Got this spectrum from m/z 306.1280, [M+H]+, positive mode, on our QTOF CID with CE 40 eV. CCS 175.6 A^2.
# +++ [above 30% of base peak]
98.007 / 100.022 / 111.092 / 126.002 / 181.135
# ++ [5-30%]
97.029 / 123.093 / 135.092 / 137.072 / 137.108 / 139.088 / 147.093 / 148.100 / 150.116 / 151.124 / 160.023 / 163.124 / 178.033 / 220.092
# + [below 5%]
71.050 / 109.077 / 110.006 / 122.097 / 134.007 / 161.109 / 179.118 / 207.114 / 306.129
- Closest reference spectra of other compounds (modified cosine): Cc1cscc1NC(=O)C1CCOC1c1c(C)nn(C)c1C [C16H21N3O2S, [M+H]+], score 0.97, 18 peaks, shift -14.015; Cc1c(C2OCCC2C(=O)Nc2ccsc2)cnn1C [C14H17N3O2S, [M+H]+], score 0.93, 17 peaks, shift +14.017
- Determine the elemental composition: C15H19N3O2S
- Which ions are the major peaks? 181.135 C10H17N2O+, 126.002 C5H4NOS+, 111.092 C6H11N2+, 100.022 C4H6NS+, 98.007 C4H4NS+
- Rings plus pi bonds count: 8
- State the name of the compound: (2S,3S)-N-(thiophen-3-yl)-2-(1,3,5-trimethyl-1H-pyrazol-4-yl)oxolane-3-carboxamide
- Predicted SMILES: Cc1nn(C)c(C)c1C1OCCC1C(=O)Nc1ccsc1
